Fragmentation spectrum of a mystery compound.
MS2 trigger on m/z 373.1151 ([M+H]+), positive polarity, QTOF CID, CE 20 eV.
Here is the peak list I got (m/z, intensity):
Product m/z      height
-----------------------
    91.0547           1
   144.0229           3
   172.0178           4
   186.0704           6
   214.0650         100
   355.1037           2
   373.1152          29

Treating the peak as [M+H]+ leaves a neutral of 373.1151 - 1.0073 = 372.1078 Da.
Elemental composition C15H18F2N4O3S (+2.8 ppm, RDBE 8), picked from 131 formulas within 10 ppm.
Main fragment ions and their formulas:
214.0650 C8H12N3O2S+, loss of C7H7F2NO
172.0178 C5H6N3O2S+, loss of C10H13F2NO
What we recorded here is N-[4-(difluoromethoxy)phenyl]-2-[(5-hydroxy-4-propyl-4H-1,2,4-triazol-3-yl)sulfanyl]propanamide, with formula C15H18F2N4O3S and SMILES CCCn1c(O)nnc1SC(C)C(=O)Nc1ccc(OC(F)F)cc1.
